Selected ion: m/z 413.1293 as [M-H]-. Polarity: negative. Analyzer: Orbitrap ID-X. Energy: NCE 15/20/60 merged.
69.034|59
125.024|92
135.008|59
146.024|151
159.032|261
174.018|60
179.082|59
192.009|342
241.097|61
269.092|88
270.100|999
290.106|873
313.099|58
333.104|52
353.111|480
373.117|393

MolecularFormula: C17H20F6N2O3. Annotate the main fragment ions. 373.117 C17H17F4N2O3-; 353.111 C17H16F3N2O3-; 333.104 C12H15F6N2O2-; 69.034 C4H5O-. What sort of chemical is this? Benzoic acids and derivatives. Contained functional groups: amide; secondary amine; benzene ring; piperidine; trifluoromethyl. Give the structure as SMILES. C1CCNC(CNC(=O)c2cc(OCC(F)(F)F)ccc2OCC(F)(F)F)C1. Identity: flecainide.
